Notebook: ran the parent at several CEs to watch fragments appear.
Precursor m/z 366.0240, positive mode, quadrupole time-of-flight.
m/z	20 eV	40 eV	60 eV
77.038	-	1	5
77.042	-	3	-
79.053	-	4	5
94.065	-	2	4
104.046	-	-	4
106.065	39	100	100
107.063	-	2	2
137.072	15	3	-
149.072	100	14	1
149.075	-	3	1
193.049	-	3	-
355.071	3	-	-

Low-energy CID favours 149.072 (C8H9N2O+), whereas high-energy CID favours 106.065 (C7H8N+).
{"adduct": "[M+H]+", "fragments": "149.072 C8H9N2O+; 106.065 C7H8N+", "formula": "C15H13BrFN3O2", "smiles": "NC(=O)Nc1ccc(CNC(=O)c2cc(F)ccc2Br)cc1"}
